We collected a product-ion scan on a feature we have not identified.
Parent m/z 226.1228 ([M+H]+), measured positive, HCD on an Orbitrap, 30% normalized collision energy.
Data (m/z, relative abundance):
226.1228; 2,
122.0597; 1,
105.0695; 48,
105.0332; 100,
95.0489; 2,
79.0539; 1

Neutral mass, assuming [M+H]+: 226.1228 - 1.0073 = 225.1155 Da.
Only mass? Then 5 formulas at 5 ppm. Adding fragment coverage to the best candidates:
C7H17ClFN5 -0.6 ppm, 32%
C15H15NO +0.7 ppm, 100%
C5H13F2N7O +2.5 ppm, 100%
C7H19N3O3S +3.6 ppm, 0%
C12H16FNO2 -4.4 ppm, 100%
Equal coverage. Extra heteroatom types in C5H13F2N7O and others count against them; C15H15NO stands (+0.7 ppm, RDBE 9).
Candidate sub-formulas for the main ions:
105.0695 C8H9+, loss of C7H7NO
105.0332 C7H5O+, loss of C8H11N; benzoyl
Suggested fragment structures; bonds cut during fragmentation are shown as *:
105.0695 *CCc1ccccc1
105.0332 *C(=O)c1ccccc1
The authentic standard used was N-phenethylbenzamide, C15H15NO, SMILES O=C(NCCc1ccccc1)c1ccccc1.
